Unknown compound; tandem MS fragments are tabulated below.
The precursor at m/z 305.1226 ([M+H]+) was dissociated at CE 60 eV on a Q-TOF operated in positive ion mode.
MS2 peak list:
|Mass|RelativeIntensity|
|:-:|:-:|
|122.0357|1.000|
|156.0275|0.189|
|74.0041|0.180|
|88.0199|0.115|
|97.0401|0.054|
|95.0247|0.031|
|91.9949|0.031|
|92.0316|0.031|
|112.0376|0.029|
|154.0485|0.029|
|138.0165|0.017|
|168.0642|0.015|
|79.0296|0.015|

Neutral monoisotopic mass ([M+H]+): 305.1226 - 1.0073 = 304.1153 Da
Mass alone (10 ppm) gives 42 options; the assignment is C12H15F3N4O2, error +2.0 ppm, RDBE 6.
Peak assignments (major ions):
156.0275 C4H5F3NO2+, loss of C8H11N3
92.0316 C3H4F2N+, loss of C9H12FN3O2
Answer: C12H15F3N4O2, CC1(C)CN(C(=O)Nc2ccnnc2)CC(C(F)(F)F)O1
